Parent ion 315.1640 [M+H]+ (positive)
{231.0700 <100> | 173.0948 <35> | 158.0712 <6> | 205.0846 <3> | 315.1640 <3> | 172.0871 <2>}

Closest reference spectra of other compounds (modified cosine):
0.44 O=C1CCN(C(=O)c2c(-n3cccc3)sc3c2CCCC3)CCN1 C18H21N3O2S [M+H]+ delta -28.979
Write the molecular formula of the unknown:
C17H22N4S
Any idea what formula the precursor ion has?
C17H23N4S+
Resolved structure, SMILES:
CCCCCCSc1nnc2c(n1)[nH]c1ccc(CC)cc12
Instrument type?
Orbitrap ID-X
Collision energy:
NCE 45%
